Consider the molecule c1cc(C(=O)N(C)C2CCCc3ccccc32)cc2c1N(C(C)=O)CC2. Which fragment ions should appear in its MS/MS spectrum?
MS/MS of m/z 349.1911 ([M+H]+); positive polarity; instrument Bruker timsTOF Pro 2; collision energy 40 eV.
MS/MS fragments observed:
219.1133:17[C12H15N2O2+] 188.0711:40[C11H10NO2+] 162.0917:42[C10H12NO+] 146.0605:35[C9H8NO+] 131.0859:100[C10H11+] 129.0702:3[C10H9+] 120.0812:38[C8H10N+] 118.0653:3[C8H8N+] 116.0623:3[C9H8+] 91.0548:13[C7H7+]
